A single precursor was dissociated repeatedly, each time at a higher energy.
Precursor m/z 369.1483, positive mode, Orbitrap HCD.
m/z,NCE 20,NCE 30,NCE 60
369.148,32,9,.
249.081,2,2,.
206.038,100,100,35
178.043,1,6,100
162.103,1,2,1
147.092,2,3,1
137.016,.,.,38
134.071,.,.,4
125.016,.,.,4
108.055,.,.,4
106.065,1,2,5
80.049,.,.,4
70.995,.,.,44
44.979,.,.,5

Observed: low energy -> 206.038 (C9H8N3OS+) base peak; high energy -> 178.043 (C8H8N3S+) base peak.
Q: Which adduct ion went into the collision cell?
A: [M+H]+
Q: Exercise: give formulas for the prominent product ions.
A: 206.038 C9H8N3OS+, 178.043 C8H8N3S+, 137.016 C6H5N2S+
Q: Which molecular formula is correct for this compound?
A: C18H20N6OS
Q: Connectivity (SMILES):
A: n1c(-c2cnn(C)c2)sc(C(=O)N2CCNCC2c2cccnc2)c1C
